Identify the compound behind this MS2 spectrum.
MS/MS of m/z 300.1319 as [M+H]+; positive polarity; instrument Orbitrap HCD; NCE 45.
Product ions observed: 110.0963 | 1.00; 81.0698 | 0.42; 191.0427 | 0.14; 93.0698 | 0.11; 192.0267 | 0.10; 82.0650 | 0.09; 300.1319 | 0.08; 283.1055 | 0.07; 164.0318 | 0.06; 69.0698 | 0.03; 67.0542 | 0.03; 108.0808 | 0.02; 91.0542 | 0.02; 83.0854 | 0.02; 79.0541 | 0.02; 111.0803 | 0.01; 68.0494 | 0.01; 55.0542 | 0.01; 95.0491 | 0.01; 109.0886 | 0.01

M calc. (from [M+H]+): 300.1319 - 1.0073 = 299.1246 Da
Taking C14H16F3N3O from the 16 candidates at 5 ppm (+0.3 ppm error, RDBE 7).
MS2 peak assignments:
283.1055 C14H14F3N2O+, loss of ammonia (H3N)
191.0427 C7H6F3N2O+, loss of C7H11N
110.0963 C7H12N+, loss of C7H5F3N2O
93.0698 C7H9+, loss of C7H8F3N3O
82.0650 C5H8N+, loss of C9H9F3N2O
81.0698 C6H9+, loss of C8H8F3N3O
Everything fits C1CCC2(NC(=O)c3cc(C(F)(F)F)ccn3)CCNC12, a C14H16F3N3O molecule.
